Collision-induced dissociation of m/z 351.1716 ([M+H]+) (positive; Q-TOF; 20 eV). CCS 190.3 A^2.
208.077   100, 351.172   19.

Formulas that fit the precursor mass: C13H24ClFN6O2 (+2.8 ppm), C21H22N2O3 (+3.7 ppm), C8H25Cl2FN10 (+5.3 ppm), C13H26N4O5S (+5.5 ppm), C15H27ClN2O5 (+9.9 ppm); 55 CHNOPSFCl formulas within 10 ppm
What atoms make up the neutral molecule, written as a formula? C21H22N2O3
Proposed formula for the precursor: C21H23N2O3+
Detected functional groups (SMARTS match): amide; benzene ring; pyridine; furan
Which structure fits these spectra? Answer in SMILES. CCOC1CC(C(=O)NC(c2cccnc2)c2cc3ccccc3o2)C1
Compound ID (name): N-[(1-benzofuran-2-yl)(pyridin-3-yl)methyl]-3-ethoxycyclobutane-1-carboxamide
